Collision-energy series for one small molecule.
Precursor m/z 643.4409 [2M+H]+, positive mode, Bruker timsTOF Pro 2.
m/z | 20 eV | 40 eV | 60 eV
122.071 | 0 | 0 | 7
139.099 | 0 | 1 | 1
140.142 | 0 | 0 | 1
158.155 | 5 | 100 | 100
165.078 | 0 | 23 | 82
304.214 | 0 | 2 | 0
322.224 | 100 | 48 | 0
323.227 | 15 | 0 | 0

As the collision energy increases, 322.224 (C16H28N5O2+) gives way to 158.155 (C9H20NO+) as the dominant ion.
Q: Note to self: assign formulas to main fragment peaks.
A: 322.224 C16H28N5O2+, 165.078 C7H9N4O+, 158.155 C9H20NO+
Q: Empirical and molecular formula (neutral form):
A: C16H27N5O2
Q: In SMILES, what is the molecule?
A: CC(O)CN(C(=O)NCc1nnc2n1CCC2)C1CCCCC1
